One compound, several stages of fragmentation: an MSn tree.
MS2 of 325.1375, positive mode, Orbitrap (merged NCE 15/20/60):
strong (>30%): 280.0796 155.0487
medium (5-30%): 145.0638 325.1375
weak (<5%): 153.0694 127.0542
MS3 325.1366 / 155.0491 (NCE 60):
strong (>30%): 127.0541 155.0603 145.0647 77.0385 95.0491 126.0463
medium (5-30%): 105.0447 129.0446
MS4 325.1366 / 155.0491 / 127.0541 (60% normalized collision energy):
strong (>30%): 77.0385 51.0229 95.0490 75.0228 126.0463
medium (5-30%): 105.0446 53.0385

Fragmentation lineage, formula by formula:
C19H21N2OS+, minus C8H14N2S gives C11H7O+, minus CO gives C10H7+
- Adduct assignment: [M+H]+
- What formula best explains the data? C19H20N2OS
- Suggested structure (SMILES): CN(C)C(CNC(=O)c1cccc2ccccc12)c1cccs1
